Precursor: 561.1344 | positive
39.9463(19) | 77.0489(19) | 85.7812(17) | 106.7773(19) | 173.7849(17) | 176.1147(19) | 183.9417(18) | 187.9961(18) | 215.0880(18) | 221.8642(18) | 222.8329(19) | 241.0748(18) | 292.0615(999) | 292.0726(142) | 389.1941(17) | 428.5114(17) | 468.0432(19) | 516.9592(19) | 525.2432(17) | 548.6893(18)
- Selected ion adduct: [2M+Na]+
- Monoisotopic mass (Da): 269.0722
- Formula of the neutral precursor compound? C12H15NO4S
- Annotate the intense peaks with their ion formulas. 292.0615 C12H15NNaO4S+
- Structure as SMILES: C1CS(=O)(=O)CC1N(C(=O)c1ccoc1)C1CC1
- Identify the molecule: N-cyclopropyl-N-(1,1-dioxo-1lambda6-thiolan-3-yl)furan-3-carboxamide
- Which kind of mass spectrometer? Bruker timsTOF Pro 2
- Energy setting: 60 eV
- CCS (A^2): 223.7
